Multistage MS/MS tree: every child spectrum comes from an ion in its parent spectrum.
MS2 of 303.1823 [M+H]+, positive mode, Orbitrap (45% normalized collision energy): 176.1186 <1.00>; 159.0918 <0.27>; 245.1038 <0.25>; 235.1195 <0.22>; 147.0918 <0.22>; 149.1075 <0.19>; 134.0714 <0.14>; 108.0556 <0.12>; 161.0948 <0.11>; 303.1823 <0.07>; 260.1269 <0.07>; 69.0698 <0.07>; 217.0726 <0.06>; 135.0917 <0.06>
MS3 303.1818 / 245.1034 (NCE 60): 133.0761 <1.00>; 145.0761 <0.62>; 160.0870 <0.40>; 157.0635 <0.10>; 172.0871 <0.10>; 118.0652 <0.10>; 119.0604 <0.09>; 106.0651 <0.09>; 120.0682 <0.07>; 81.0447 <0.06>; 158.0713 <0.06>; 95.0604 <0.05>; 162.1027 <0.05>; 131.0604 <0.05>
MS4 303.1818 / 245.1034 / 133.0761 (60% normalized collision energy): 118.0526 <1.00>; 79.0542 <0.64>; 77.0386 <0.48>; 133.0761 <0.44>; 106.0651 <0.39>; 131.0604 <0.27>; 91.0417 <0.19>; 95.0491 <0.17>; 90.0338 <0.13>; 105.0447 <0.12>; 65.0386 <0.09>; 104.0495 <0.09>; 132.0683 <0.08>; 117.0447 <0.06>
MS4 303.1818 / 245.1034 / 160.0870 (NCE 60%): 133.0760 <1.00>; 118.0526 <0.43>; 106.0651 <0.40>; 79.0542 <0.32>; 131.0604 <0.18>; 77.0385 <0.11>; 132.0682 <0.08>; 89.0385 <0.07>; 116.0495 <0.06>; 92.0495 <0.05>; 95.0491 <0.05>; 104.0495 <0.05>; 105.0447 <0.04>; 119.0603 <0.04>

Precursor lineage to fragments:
C16H23N4O2+, minus C4H10 gives C12H13N4O2+, minus C4H4N2O2 gives C8H9N2+
C16H23N4O2+, minus C4H10 gives C12H13N4O2+, minus C3H3NO2 gives C9H10N3+
{"formula": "C16H22N4O2", "smiles": "CC(C)(C=C)c1[nH]cnc1C=C1NC(=O)C(C(C)C)NC1=O", "name": "Aurantiamine", "reported_from": "Penicillium neoechinulatum, Penicillium canescens, Penicillium aurantiogriseum"}
